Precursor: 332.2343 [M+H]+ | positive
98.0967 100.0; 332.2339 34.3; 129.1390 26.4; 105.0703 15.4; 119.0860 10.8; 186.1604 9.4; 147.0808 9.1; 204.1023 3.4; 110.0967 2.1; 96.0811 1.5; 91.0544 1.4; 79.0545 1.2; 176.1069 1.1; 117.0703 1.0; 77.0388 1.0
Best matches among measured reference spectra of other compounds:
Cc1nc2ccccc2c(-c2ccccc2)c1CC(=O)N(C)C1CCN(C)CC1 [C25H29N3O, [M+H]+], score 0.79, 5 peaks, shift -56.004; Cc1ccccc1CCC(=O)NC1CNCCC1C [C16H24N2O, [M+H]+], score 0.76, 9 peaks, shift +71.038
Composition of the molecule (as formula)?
C19H29N3O2
Proposed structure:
CNCC1CCN(C(=O)CNC(=O)CCc2ccc(C)cc2)CC1
Instrument:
Bruker timsTOF Pro 2
CE:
stepped 20/40/60 eV
CCS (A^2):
168.9
